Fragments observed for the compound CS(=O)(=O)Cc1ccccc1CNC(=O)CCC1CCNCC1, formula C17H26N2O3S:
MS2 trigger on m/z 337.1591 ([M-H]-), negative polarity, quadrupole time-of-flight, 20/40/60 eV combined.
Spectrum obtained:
Product m/z,Relative,Annotation
78.986,0.861,CH3O2S-
116.050,0.085,C8H6N-
154.007,0.108,
155.118,0.096,C8H15N2O-
257.166,0.294,C16H21N2O-
337.160,1.000,C17H25N2O3S-
Collision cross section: 181.4
